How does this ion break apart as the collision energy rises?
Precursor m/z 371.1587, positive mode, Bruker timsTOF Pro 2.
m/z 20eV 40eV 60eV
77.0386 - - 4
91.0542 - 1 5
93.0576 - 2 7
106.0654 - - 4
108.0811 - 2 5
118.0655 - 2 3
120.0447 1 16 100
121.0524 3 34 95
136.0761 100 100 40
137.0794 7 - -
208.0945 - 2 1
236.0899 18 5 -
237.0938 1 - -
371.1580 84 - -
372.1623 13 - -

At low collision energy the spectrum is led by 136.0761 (C8H10NO+); at high energy, 120.0447 (C7H6NO+) takes over.
1. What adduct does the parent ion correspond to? [M+H]+
2. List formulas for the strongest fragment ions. 236.0899 C10H13F3NO2+; 136.0761 C8H10NO+; 121.0524 C7H7NO+; 120.0447 C7H6NO+
3. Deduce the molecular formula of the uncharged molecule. C18H21F3N2O3
4. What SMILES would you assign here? COc1ccccc1N1CC(C(=O)N2CCC(C(F)(F)F)CC2)CC1=O
